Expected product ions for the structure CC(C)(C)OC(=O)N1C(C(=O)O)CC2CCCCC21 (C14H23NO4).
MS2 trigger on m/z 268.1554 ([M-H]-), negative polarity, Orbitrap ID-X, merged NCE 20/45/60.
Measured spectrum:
strong (>30%): 268.154 168.102
medium (5-30%): 194.081
weak (<5%): 166.086 122.097 73.065
